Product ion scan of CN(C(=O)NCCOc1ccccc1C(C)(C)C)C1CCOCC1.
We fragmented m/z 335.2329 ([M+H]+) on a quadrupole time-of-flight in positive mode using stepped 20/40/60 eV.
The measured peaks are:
(83.0502, 545), (85.0659, 183), (101.0715, 148), (113.0718, 190), (116.1074, 1000), (185.1294, 621), (279.1707, 274), (335.2323, 391)
CCS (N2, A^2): 270.6
